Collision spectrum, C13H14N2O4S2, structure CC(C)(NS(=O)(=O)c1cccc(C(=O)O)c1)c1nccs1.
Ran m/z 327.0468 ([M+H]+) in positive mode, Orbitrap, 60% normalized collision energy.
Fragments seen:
126.0367	100
58.9947	24
86.0055	9
98.0055	9
167.0811	4
116.0160	2
